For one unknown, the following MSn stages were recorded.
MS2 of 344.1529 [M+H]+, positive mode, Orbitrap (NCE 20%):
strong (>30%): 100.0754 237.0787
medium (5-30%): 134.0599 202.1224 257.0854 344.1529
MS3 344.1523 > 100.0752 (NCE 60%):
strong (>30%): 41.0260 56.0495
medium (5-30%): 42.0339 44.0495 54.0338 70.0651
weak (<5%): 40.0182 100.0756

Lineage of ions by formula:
C17H22N5OS+ -(C12H12N4S)-> C5H10NO+
1. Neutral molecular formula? C17H21N5OS
2. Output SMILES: CCC(c1ccccc1)c1nn2c(CN3CCOCC3)nnc2s1
